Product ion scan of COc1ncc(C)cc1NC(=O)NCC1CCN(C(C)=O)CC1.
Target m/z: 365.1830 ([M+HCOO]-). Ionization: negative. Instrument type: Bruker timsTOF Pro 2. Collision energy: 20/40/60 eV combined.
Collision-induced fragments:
122.049	999	C6H6N2O-
137.072	629	C7H9N2O-
319.178	441	C16H23N4O3-
CCS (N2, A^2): 196.8
